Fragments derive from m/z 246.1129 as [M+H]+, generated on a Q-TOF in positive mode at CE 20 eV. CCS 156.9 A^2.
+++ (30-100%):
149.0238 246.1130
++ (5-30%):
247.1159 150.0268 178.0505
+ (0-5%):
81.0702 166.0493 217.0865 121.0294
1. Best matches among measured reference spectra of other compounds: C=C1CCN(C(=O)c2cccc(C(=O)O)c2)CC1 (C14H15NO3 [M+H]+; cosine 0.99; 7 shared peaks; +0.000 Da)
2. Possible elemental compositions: C7H15N7OS (-1.0 ppm), C14H15NO3 (+1.8 ppm), C9H16ClN5O (+5.2 ppm), C12H12FN5 (-8.4 ppm); 12 CHNOPSFCl formulas within 10 ppm
3. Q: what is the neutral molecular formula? C14H15NO3
4. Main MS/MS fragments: 217.0865 C13H13O3+, 178.0505 C9H8NO3+, 166.0493 C8H8NO3+, 149.0238 C8H5O3+, 81.0702 C6H9+
5. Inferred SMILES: C=C1CCN(C(=O)c2ccc(C(=O)O)cc2)CC1
